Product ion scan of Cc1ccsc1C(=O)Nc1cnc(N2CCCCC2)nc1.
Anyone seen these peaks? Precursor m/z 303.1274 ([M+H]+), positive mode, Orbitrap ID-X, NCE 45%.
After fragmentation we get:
high, over 30%: [205.108 [C10H13N4O+] 247.065 [C11H11N4OS+] 301.112 303.128 [C15H19N4OS+]]
mid, 5 to 30%: [125.005 [C6H5OS+] 149.046 [C6H5N4O+]]
